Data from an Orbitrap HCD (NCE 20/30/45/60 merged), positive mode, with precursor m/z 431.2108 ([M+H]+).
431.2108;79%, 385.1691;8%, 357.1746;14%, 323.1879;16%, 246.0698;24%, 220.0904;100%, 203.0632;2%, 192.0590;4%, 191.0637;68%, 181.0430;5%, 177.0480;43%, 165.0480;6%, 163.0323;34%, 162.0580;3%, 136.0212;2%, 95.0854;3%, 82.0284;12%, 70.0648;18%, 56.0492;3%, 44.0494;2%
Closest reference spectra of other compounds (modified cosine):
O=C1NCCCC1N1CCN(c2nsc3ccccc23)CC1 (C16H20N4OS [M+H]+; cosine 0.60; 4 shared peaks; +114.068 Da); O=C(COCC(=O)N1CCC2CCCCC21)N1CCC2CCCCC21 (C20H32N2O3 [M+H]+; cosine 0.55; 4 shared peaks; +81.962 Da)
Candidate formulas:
C22H30N4O3S (-0.8 ppm), C17H30F4N4O2S (+2.2 ppm), C15H33ClFN6O3P (+2.5 ppm), C22H27FN4O4 (+4.4 ppm); 67 CHNOPSFCl formulas within 5 ppm
Composition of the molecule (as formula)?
C22H30N4O3S
Assign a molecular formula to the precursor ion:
C22H31N4O3S+
Fragment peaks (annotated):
357.1746 C19H25N4OS+; 246.0698 C12H12N3OS+; 220.0904 C11H14N3S+; 191.0637 C10H11N2S+; 177.0480 C9H9N2S+; 163.0323 C8H7N2S+; 82.0284 C4H4NO+; 70.0648 C4H8N+
Write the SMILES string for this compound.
CCOC(=O)C1CCC(CNC(=O)N2CCCn3nc(-c4cccs4)cc3C2)CC1
